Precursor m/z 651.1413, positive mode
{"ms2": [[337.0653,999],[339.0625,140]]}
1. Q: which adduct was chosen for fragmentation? [2M+Na]+
2. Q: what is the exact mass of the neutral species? 314.0759
3. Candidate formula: C13H18N2O3S2
4. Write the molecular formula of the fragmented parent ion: C26H36N4NaO6S4+
5. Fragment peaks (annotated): 337.0653 C13H18N2NaO3S2+
6. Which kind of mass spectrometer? Bruker timsTOF Pro 2
7. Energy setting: 40 eV
8. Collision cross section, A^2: 250.6
